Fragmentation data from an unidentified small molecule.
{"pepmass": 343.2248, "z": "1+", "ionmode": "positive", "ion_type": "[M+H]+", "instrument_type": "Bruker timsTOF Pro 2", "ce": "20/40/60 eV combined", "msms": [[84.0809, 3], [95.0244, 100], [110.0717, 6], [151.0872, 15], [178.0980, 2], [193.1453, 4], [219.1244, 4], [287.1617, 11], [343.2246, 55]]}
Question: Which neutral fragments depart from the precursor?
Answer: C4H8 (butene) to 287.1617
Question: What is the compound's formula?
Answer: C18H26N6O
Question: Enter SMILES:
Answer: Cc1ccc(NC2CCN(C(=O)c3cnn(C(C)(C)C)c3)CC2)nn1
